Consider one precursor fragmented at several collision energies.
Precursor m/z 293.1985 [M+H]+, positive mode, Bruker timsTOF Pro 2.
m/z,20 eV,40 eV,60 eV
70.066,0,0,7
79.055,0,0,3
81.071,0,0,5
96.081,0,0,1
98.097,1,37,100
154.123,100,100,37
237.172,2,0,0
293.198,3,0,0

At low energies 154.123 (C9H16NO+) dominates the spectrum; 98.097 (C6H12N+) does so at high energies.
{"formula": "C15H24N4O2", "smiles": "CCC(=O)Nc1cnn(CC2CCCCN2C(=O)CC)c1", "name": "N-{1-[(1-propanoylpiperidin-2-yl)methyl]-1H-pyrazol-4-yl}propanamide"}
